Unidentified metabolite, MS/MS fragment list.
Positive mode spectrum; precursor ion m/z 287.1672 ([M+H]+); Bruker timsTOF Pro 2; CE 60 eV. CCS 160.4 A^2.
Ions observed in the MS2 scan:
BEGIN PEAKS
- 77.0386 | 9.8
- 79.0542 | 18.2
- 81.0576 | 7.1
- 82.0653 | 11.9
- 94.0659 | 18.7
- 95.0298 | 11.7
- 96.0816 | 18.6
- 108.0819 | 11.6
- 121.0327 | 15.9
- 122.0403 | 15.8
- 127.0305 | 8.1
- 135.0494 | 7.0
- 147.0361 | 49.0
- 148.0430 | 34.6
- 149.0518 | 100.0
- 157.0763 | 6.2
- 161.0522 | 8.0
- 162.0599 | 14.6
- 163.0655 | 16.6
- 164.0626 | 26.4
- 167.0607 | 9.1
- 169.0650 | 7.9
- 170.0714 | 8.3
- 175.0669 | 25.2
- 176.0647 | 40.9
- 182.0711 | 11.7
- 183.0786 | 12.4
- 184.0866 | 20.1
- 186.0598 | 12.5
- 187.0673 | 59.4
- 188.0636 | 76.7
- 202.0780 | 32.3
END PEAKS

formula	C16H19FN4
smiles	CN1CCC2CCC(C1)N2c1ncnc2cccc(F)c12
